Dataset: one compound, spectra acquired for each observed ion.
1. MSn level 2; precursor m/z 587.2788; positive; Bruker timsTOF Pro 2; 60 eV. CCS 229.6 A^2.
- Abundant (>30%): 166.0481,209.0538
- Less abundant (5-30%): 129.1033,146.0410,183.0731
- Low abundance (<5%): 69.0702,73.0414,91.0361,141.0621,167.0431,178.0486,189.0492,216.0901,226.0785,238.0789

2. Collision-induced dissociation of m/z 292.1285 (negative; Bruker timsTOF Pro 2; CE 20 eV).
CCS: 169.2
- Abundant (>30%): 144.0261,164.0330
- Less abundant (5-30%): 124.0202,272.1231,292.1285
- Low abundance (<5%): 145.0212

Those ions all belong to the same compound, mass 293.1358 from 587.2788 as [2M+H]+, 293.1358 from 292.1285 as [M-H]-.
Formula: C12H18F3N3O2
Fragments: from the [M-H]- precursor, 272.1231 C12H16F2N3O2-, 164.0330 C6H5F3NO-, 144.0261 C6H4F2NO-, 124.0202 C6H3FNO-
Smiles: C(=O)(NCC=C(C)C)NC1CC(=O)N(CC(F)(F)F)C1
